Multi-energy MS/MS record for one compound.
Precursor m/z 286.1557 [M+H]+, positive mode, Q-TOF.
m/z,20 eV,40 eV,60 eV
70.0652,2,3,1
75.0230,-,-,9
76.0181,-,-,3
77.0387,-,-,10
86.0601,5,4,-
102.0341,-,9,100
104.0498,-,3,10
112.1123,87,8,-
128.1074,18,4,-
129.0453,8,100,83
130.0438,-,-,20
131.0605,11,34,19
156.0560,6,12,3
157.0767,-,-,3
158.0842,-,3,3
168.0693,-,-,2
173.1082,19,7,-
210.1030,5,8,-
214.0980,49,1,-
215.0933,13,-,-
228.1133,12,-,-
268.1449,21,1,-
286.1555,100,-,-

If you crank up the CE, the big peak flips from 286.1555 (C16H20N3O2+) to 102.0341 (C7H4N+).
fragments: 268.1449 C16H18N3O+; 228.1133 C13H14N3O+; 214.0980 C12H12N3O+; 156.0560 C9H6N3+; 131.0605 C8H7N2+; 129.0453 C8H5N2+; 128.1074 C7H14NO+; 112.1123 C7H14N+
formula: C16H19N3O2
smiles: CC1COC(C)(C)CN1C(=O)c1cnc2ccccc2n1
